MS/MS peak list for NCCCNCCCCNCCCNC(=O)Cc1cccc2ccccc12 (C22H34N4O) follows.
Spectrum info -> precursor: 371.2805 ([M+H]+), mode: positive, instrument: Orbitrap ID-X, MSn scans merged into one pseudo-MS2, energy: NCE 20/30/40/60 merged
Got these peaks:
mass_to_charge <- c(42.0339, 55.0542, 58.0651, 63.0229, 84.0807, 91.0542, 112.1120, 115.0542, 129.1385, 141.0698, 150.0464, 170.0965, 226.1228, 297.1968, 371.2817)
rel_int <- c(11, 7, 10, 3, 63, 4, 100, 53, 37, 99, 2, 4, 68, 7, 4)
label <- c("C2H4N+", "C4H7+", "C3H8N+", NA, "C5H10N+", "C7H7+", "C7H14N+", NA, "C7H17N2+", "C11H9+", "C12H6+", "C12H12N+", "C15H16NO+", "C19H25N2O+", "C22H35N4O+")
